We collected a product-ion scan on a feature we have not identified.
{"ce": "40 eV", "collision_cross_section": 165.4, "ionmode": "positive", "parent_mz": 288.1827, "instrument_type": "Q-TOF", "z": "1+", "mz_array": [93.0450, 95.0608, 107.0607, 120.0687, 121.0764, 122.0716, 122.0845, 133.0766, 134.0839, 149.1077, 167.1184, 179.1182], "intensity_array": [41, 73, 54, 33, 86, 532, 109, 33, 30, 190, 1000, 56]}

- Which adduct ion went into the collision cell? [M+H]+
- Elemental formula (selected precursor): C15H22N5O+
- Which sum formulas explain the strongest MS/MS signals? 167.1184 C9H15N2O+; 149.1077 C9H13N2+; 122.0716 C6H8N3+
- Single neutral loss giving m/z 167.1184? C6H7N3
- Predicted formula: C15H21N5O
- Functional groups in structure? aniline nitrogen, imidazole, pyrimidine
- Proposed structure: Cc1cnc(NCC2CCCOC2c2nccn2C)nc1
- Best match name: 5-methyl-N-{[(2R,3S)-2-(1-methyl-1H-imidazol-2-yl)oxan-3-yl]methyl}pyrimidin-2-amine
